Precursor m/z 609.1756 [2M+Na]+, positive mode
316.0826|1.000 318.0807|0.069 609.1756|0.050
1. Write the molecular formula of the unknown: C14H16ClN3O2
2. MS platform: Bruker timsTOF Pro 2
3. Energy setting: 20 eV
4. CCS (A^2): 266.9
